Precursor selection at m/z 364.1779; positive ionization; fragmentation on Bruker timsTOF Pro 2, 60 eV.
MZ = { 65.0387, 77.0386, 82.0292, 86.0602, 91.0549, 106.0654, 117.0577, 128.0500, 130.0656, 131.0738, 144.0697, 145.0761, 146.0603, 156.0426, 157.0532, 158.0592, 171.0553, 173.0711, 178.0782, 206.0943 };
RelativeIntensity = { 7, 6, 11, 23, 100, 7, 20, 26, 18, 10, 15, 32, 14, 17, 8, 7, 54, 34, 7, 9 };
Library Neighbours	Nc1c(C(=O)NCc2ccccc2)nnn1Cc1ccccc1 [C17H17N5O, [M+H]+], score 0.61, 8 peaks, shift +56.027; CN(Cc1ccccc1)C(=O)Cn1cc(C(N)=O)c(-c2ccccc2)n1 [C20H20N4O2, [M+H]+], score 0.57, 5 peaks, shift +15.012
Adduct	[M+H]+
Formula	C20H21N5O2
Fragments	157.0532 C8H5N4+; 117.0577 C8H7N+; 106.0654 C7H8N+; 91.0549 C7H7+; 86.0602 C4H8NO+
Smiles	CN(C)C(=O)Cn1cc(C(=O)Nc2ccccc2Cc2ccccc2)nn1
